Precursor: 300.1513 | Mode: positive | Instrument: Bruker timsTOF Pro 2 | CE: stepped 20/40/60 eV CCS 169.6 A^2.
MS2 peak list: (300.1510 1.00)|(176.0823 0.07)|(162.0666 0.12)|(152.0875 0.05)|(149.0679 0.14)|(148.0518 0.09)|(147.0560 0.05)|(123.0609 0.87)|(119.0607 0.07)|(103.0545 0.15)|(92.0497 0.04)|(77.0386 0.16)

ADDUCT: [M+H]+
FORMULA: C17H18FN3O
SMILES: Cc1cc(F)ccc1CN(C)C(=O)c1cncnc1C1CC1
